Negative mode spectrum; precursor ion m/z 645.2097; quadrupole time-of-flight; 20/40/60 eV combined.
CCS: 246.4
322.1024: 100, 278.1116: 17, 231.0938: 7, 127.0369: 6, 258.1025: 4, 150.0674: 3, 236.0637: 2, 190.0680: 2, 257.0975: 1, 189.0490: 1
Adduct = [2M-H]-
Neutral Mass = 323.1081
Formula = C15H15F2N3O3
Fragments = 278.1116 C14H14F2N3O-
Groups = carboxylic acid, amide, benzene ring, pyrazole, aryl fluoride
Smiles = Cc1cc(F)c(C(=O)Nc2cnn(C(C)(C)C(=O)O)c2)cc1F
Name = 2-[4-(2,5-difluoro-4-methylbenzamido)-1H-pyrazol-1-yl]-2-methylpropanoic acid
